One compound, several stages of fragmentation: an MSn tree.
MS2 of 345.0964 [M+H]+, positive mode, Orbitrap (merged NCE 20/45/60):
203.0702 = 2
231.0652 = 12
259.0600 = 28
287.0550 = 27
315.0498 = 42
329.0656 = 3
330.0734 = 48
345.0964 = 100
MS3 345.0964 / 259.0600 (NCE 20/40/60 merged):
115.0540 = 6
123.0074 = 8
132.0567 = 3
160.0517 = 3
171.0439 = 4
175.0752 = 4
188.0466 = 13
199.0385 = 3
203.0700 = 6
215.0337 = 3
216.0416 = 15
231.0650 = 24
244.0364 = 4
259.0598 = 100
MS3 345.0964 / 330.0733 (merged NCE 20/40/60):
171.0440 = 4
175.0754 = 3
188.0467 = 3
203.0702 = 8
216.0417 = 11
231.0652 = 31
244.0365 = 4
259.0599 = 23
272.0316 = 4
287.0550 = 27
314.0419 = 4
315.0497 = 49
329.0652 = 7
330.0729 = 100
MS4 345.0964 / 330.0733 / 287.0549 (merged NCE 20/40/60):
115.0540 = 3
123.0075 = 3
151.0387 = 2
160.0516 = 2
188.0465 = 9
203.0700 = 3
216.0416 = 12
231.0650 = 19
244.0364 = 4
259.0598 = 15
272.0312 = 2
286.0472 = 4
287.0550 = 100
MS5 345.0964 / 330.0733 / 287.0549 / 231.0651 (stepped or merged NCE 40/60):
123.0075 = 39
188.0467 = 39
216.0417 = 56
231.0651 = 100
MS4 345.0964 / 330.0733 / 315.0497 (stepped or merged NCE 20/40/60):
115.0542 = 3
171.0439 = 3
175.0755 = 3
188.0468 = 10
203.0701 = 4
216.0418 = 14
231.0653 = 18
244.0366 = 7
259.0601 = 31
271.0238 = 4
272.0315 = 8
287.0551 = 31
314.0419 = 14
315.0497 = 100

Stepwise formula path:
C18H17O7+, minus CH3 gives C17H14O7+, minus C2H3O gives C15H11O6+, minus C2O2 gives C13H11O4+
C18H17O7+, minus CH3 gives C17H14O7+, minus CH3 gives C16H11O7+
1. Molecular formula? C18H16O7
2. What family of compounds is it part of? Phenylpropanoids and polyketides > Flavonoids
3. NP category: Shikimates and Phenylpropanoids > Flavonoids > Flavonols
4. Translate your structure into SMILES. COc1cc(O)c2c(=O)c(OC)c(-c3ccc(OC)c(O)c3)oc2c1
5. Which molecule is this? Ayanin
